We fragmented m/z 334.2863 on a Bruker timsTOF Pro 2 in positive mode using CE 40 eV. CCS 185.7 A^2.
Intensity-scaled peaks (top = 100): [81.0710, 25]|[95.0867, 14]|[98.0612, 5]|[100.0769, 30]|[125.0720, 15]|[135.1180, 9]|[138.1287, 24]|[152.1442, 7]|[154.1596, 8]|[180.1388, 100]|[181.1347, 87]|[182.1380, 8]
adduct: [M+H]+
neutral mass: 333.2780
precursor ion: C20H36N3O+
fragments: 181.1347 C10H17N2O+; 180.1388 C11H18NO+; 138.1287 C9H16N+; 135.1180 C10H15+; 125.0720 C6H9N2O+; 100.0769 C5H10NO+; 95.0867 C7H11+; 81.0710 C6H9+
formula: C20H35N3O
rdbe: 5
name: 2-cyclohexyl-N-[1-(2-methylprop-2-en-1-yl)piperidin-4-yl]pyrrolidine-1-carboxamide
smiles: C=C(C)CN1CCC(NC(=O)N2CCCC2C2CCCCC2)CC1
